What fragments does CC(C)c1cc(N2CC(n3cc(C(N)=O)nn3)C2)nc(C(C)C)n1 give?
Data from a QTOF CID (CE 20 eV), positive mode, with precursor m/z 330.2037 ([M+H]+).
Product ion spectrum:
330.2046 100 C16H24N7O+
302.1986 61
285.1720 5
274.2035 5
261.1715 3
219.1733 32
218.1661 51 C13H20N3+
204.1507 7 C12H18N3+
192.1541 16
180.1504 57 C10H18N3+
165.1379 5 C10H17N2+
123.0560 5
CCS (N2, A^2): 191.8
